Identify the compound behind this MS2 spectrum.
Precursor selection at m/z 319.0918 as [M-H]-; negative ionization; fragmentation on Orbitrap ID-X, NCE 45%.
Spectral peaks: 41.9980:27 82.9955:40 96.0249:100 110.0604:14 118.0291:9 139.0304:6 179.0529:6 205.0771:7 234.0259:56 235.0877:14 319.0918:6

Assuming [M-H]-, subtracting the adduct gives 319.0918 + 1.0073 = 320.0991 Da for the neutral.
Formula: C16H17FN2O2S, -1.3 ppm, RDBE 9 (one of 34 candidates at 5 ppm).
Explained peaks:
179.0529 C10H11OS-, loss of C6H5FN2O
110.0604 C6H8NO-, loss of C10H8FNOS
96.0249 C5H3FN-, loss of C11H13NO2S
82.9955 C4H3S-, loss of C12H13FN2O2
41.9980 CNO-, loss of C15H16FNOS; cyanate
Substructures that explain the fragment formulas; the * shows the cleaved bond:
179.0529 *C(c1cccs1)C1CCOCC1
110.0604 *NC(*)C1CCOCC1
96.0249 *c1cncc(F)c1
82.9955 *c1cccs1
Structure: O=C(NC(c1cccs1)C1CCOCC1)c1cncc(F)c1 (C16H17FN2O2S).
